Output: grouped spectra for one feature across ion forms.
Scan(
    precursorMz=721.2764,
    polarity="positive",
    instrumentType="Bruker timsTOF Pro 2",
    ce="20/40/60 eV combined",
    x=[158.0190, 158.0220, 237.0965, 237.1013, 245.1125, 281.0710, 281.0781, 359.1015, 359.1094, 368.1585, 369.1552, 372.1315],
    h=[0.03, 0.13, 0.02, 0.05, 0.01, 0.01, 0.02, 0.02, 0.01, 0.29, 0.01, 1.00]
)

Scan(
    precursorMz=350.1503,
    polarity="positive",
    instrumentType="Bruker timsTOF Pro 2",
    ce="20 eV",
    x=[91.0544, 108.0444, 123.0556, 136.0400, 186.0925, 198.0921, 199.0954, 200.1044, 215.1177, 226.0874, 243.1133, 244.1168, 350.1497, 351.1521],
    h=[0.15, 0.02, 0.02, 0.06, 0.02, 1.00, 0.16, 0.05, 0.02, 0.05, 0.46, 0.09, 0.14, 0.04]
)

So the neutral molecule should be 349.1436 from 721.2764 as [2M+Na]+, 349.1430 from 350.1503 as [M+H]+.
{"formula": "C20H19N3O3", "fragments": "from the [2M+Na]+ precursor, 372.1315 C20H19N3NaO3+, 158.0220 C7H5NNaO2+", "smiles": "Cc1ccc(C(=O)NCc2cccnc2OCc2ccccc2)c(=O)[nH]1"}
